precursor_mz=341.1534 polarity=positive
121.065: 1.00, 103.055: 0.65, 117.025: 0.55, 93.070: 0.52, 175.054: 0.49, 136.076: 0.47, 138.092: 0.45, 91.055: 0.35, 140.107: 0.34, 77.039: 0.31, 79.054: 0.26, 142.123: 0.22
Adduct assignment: [M+H]+. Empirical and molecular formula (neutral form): C16H24N2O4S. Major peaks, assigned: 140.107 C8H14NO+; 138.092 C8H12NO+; 136.076 C8H10NO+; 121.065 C8H9O+; 117.025 C4H7NOS+; 103.055 C8H7+; 93.070 C7H9+; 91.055 C7H7+. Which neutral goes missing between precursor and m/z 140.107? C8H11NO3S. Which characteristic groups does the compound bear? sulfonamide, morpholine, pyrrolidine, furan. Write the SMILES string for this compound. O=S(=O)(N1CCCC1c1ccco1)N1CCOC2CCCCC21. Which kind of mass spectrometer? Bruker timsTOF Pro 2. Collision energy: 40 eV. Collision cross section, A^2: 167.9.
